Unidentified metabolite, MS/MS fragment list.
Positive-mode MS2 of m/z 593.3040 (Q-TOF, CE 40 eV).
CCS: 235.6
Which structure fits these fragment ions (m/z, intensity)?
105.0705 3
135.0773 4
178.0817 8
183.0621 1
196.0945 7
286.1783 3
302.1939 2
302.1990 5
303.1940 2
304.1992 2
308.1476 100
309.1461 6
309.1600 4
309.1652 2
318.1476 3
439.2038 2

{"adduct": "[2M+Na]+", "neutral_mass": "285.1576", "precursor_ion": "C28H46N2NaO10+", "fragments": "308.1476 C14H23NNaO5+; 196.0945 C8H15NNaO3+; 135.0773 C7H12NaO+", "formula": "C14H23NO5", "rdbe": "4", "groups": "carboxylic acid, amide", "smiles": "O=C(O)CCN(CC1CCCO1)C(=O)C1CCCOC1"}
